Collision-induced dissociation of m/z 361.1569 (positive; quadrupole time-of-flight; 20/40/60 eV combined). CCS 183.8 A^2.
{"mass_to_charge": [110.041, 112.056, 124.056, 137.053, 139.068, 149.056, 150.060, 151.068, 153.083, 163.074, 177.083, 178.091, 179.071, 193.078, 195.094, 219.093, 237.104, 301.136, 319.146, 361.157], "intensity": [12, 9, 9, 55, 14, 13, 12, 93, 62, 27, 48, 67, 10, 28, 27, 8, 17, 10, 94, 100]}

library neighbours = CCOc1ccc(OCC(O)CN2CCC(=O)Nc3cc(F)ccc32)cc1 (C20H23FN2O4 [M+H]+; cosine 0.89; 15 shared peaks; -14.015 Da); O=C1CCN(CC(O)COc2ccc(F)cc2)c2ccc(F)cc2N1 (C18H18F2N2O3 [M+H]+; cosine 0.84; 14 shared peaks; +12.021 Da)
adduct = [M+H]+
candidate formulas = C11H23ClF2N6O3 (+2.2 ppm), C19H21FN2O4 (+3.0 ppm), C15H27ClF2O5 (-5.2 ppm), C13H30Cl2N4OS (-5.9 ppm); 86 CHNOPSFCl formulas within 10 ppm
formula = C19H21FN2O4
smiles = COc1ccc(OCC(O)CN2CCC(=O)Nc3cc(F)ccc32)cc1
name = 8-fluoro-5-[2-hydroxy-3-(4-methoxyphenoxy)propyl]-2,3,4,5-tetrahydro-1H-1,5-benzodiazepin-2-one
